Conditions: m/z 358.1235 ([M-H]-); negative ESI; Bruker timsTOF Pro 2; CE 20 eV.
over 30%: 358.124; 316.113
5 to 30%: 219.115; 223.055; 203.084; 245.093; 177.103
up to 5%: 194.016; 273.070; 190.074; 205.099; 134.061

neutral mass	359.1304
precursor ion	C18H20N3O3S-
fragments	316.113 C16H18N3O2S-, 223.055 C10H11N2O2S-, 219.115 C12H15N2O2-
neutral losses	C2H2O (ketene) to 316.113
formula	C18H21N3O3S
rdbe	10
groups	amide, benzene ring, thiophene
smiles	CCN(CC(=O)NCc1cccs1)C(=O)c1cccc(NC(C)=O)c1
name	2-[1-(3-acetamidophenyl)-N-ethylformamido]-N-[(thiophen-2-yl)methyl]acetamide
